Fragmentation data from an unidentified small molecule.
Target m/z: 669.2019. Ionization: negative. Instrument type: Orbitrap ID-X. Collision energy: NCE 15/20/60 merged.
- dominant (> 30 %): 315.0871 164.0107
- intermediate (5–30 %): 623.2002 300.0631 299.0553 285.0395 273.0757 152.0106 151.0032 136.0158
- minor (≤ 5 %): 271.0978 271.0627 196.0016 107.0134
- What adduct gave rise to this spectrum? [M+HCOO]-
- What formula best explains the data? C29H36O15
- Assigned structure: COc1cc(C2CC(=O)c3c(O)cc(OC4OC(COC5OC(C)C(O)C(O)C5O)C(O)C(O)C4O)cc3O2)ccc1OC
- Proper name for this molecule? Methyl hesperidin
